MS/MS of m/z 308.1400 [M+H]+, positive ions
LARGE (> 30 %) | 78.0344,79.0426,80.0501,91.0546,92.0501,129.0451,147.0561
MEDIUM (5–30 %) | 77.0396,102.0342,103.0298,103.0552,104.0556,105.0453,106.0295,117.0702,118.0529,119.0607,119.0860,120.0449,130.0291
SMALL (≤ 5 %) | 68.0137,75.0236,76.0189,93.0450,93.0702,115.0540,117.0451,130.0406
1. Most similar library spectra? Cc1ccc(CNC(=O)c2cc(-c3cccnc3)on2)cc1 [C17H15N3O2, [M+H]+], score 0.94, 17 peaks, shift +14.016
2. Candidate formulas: C13H20F3N3S (-0.9 ppm), C18H17N3O2 (+2.1 ppm), C13H18ClN7 (+4.9 ppm); 31 CHNOPSFCl formulas within 10 ppm
3. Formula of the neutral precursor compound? C18H17N3O2
4. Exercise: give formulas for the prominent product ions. 147.0561 C8H7N2O+, 129.0451 C8H5N2+, 119.0607 C7H7N2+, 102.0342 C7H4N+, 91.0546 C7H7+, 80.0501 C5H6N+, 79.0426 C5H5N+, 78.0344 C5H4N+
5. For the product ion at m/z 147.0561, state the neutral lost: C10H11NO
6. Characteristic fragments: 91.0546 = benzyl/tropylium
7. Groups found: amide; benzene ring; pyridine
8. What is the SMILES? c1(CC)ccc(CNC(=O)c2cc(-c3cccnc3)on2)cc1
9. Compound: N-[(4-ethylphenyl)methyl]-5-(pyridin-3-yl)-1,2-oxazole-3-carboxamide
10. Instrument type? Bruker timsTOF Pro 2
11. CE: 60 eV
12. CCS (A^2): 192.0
